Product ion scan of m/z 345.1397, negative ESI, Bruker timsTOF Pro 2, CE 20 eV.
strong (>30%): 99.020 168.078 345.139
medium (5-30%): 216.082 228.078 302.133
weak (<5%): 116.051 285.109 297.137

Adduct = [M-H]-
Neutral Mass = 346.1463
Candidate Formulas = C25H18N2 (-0.1 ppm), C14H29ClFO4P (-1.8 ppm), C17H22N4O2S (+1.8 ppm), C16H27ClN2O2S (-3.5 ppm); 69 CHNOPSFCl formulas within 10 ppm
Formula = C17H22N4O2S
Neutral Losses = CHNO (isocyanic acid) to 302.133, CH4S (methanethiol) to 297.137
Smiles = CSC1CCN(C(=O)C(Cc2c[nH]c3ccccc23)NC(N)=O)C1
